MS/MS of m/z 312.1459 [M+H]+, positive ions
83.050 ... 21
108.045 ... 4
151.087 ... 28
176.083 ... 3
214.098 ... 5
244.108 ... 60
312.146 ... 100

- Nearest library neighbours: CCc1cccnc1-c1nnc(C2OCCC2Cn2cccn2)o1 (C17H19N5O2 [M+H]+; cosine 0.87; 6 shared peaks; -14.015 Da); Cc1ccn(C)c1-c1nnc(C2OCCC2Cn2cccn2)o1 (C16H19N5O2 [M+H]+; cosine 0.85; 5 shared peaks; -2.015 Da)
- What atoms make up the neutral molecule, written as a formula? C16H17N5O2
- Moieties: pyridine; pyrazole
- Propose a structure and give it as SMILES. Cc1cccnc1-c1nnc(C2OCCC2Cn2cccn2)o1
- MS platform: Bruker timsTOF Pro 2
- Which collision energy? 20 eV
- Collision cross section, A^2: 170.6
